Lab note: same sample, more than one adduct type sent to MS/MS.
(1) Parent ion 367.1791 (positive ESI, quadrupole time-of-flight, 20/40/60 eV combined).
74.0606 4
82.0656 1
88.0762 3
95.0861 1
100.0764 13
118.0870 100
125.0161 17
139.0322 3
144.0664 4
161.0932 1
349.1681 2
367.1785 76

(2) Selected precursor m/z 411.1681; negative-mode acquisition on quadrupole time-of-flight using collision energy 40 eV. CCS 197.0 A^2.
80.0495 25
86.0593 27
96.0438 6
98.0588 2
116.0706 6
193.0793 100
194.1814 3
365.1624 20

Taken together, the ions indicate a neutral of 366.1718 from 367.1791 as [M+H]+, 366.1699 from 411.1681 as [M+HCOO]-.
formula	C19H27ClN2O3
fragments	from the [M+H]+ precursor, 144.0664 C6H10NO3+, 125.0161 C7H6Cl+, 118.0870 C5H12NO2+, 100.0764 C5H10NO+, 74.0606 C3H8NO+
smiles	O=C(NCC1(c2cccc(Cl)c2)CCCCC1)N1CCOC(CO)C1
